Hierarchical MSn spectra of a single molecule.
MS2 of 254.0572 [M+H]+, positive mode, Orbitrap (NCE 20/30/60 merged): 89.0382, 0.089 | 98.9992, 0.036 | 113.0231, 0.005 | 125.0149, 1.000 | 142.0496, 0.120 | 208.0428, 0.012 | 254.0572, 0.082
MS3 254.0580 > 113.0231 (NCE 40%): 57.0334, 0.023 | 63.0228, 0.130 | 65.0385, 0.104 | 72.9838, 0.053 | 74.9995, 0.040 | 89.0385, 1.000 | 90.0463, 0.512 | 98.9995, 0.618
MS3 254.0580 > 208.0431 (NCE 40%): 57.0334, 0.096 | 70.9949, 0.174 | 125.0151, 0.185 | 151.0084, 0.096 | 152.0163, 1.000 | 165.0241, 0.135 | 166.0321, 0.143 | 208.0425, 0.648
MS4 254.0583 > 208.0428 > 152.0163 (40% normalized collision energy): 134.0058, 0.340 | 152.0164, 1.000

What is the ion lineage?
C12H13ClNO3+ -(C7H8ClN)-> C5H5O3+
What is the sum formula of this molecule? C12H12ClNO3. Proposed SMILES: O=C(O)C1CC(=O)N(Cc2ccccc2Cl)C1.
